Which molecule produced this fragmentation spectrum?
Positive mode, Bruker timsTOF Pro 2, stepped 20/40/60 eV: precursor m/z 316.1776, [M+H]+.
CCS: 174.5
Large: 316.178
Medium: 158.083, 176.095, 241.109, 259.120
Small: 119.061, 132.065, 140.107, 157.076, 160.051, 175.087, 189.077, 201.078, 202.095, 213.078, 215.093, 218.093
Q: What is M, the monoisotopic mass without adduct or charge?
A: 315.1695
Q: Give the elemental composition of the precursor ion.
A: C16H22N5O2+
Q: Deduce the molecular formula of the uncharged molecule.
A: C16H21N5O2
Q: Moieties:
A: tertiary amine, aniline nitrogen, pyridine, piperidine, morpholine
Q: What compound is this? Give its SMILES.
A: Cc1noc(-c2cccnc2N2CCC3OCCN(C)C3C2)n1
Q: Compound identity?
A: 3-(3-methyl-1,2,4-oxadiazol-5-yl)-2-{4-methyl-octahydro-2H-pyrido[4,3-b][1,4]oxazin-6-yl}pyridine
